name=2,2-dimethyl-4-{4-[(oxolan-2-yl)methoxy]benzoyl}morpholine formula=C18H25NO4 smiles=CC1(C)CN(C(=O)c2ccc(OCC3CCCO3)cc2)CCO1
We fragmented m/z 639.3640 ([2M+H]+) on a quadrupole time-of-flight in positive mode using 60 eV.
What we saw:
ABUNDANT (over 30%) | 121.0287 [C7H5O2+] 205.0862 [C12H13O3+] 320.1863 [C18H26NO4+]
LESS ABUNDANT (5 to 30%) | 85.0650 [C5H9O+]
LOW ABUNDANCE (up to 5%) | 149.0972 [C10H13O+] 228.0432
Ion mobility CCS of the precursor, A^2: 258.6
